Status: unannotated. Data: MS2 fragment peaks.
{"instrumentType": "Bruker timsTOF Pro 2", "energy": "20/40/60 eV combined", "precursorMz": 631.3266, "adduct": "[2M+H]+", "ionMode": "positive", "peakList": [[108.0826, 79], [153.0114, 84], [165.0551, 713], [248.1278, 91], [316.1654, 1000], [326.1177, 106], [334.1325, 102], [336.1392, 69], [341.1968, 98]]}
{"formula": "C17H21N3O3", "smiles": "COc1cc(OC)cc(C(=O)N2CCCCC2c2cn[nH]c2)c1"}
